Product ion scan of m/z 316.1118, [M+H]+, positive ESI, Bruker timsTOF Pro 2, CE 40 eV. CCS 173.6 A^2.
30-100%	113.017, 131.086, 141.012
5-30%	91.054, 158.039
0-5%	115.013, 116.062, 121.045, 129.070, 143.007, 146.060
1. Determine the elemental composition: C16H17N3O2S
2. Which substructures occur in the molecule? amide; benzene ring; thiazole
3. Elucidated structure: NC(=O)Cc1csc(NC(=O)C2CCCc3ccccc32)n1
